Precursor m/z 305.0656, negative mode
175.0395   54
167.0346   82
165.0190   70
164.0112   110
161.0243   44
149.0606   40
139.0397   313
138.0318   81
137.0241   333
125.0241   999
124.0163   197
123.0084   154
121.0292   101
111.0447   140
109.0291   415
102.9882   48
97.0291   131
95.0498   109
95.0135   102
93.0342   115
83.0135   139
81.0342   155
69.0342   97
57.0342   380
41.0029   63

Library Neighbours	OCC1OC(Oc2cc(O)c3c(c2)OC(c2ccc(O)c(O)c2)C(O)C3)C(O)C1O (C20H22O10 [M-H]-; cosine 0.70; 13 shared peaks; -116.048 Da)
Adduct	[M-H]-
Candidate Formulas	C9H15N4O6P (-0.1 ppm), C12H6N10O (+0.9 ppm), C15H14O7 (-3.5 ppm); 32 CHNOPSFCl formulas within 5 ppm
Formula	C15H14O7
Class	Flavans
Groups	phenol, alcohol, benzene ring
Name	(-)-Epigallocatechin
Smiles	Oc1cc(O)c2c(c1)OC(c1cc(O)c(O)c(O)c1)C(O)C2
Reported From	Camellia sinensis, Vitis vinifera, Acacia mearnsii, Vicia faba and 149 more
Instrument	Orbitrap ID-X
Collision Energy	NCE 60%
